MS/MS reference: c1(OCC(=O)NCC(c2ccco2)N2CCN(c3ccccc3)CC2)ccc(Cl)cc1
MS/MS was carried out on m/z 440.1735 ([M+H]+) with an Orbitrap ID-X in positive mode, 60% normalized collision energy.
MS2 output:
peak_list:
  55.0176: 22  # C3H3O+
  67.0539: 13  # C5H7+
  77.0382: 7  # C6H5+
  79.0539: 5  # C6H7+
  81.0332: 7  # C5H5O+
  82.0648: 9  # C5H8N+
  94.0648: 44  # C6H8N+
  95.0488: 33  # C6H7O+
  107.0489: 10  # C7H7O+
  110.0598: 22  # C6H8NO+
  113.0150: 42  # C6H6Cl+
  120.0805: 40  # C8H10N+
  122.0598: 70  # C7H8NO+
  123.0676: 9
  129.0098: 7  # C6H6ClO+
  133.0521: 9
  139.0057: 13
  141.0100: 100  # C7H6ClO+
  151.0630: 6
  163.1230: 65  # C10H15N2+
